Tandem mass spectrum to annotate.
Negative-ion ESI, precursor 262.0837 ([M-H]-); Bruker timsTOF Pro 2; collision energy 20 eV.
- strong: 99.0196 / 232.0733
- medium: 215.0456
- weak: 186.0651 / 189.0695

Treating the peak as [M-H]- leaves a neutral of 262.0837 + 1.0073 = 263.0910 Da.
Searched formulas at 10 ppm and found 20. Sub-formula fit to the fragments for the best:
C12H13N3O4 +1.4 ppm, 100%
C9H14FN3O5 -2.9 ppm, 100%
C8H17F3NO3P +4.4 ppm, 100%
C7H14ClN7O2 +4.7 ppm, 100%
Result: C12H13N3O4 (+1.4 ppm, RDBE 8). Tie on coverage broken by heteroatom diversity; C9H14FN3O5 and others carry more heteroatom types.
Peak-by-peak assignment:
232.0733 C11H10N3O3-, loss of formaldehyde (CH2O)
215.0456 C11H7N2O3-, loss of CH5NO
99.0196 C3H3N2O2-, loss of C9H9NO2
Cleaved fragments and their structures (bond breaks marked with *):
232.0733 *C(NC(=O)c1cc2nc(C)ccc2o1)C(N)=O
215.0456 *C(=O)C(*)NC(=O)c1cc2nc(C)ccc2o1
99.0196 *C(=O)NC(*)C(N)=O
Structure: Cc1ccc2oc(C(=O)NC(CO)C(N)=O)cc2n1 (C12H13N3O4).
